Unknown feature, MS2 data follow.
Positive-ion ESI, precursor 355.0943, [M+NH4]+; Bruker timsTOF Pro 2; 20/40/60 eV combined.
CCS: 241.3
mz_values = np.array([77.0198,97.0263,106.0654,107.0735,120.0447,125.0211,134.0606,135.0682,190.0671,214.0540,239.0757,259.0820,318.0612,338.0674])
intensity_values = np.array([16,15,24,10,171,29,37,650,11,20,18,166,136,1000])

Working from [M+NH4]+: M = 355.0943 - 18.0338 = 337.0605 Da.
Of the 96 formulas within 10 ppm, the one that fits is C13H14F3NO4S (+2.7 ppm, RDBE 6).
Interpreting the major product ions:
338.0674 C13H15F3NO4S+, loss of ammonia from the adduct (H3N)
318.0612 C13H14F2NO4S+, loss of FH4N
135.0682 C8H9NO+, loss of C5H9F3NO3S
134.0606 C8H8NO+, loss of C5H10F3NO3S
Q: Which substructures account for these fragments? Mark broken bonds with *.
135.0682 *c1ccc2c(c1)N(*)CCO2
134.0606 *c1ccc2c(c1)N(*)CCO2
The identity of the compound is CS(=O)(=O)c1ccc2c(c1)N(C(=O)CCC(F)(F)F)CCO2, formula C13H14F3NO4S.
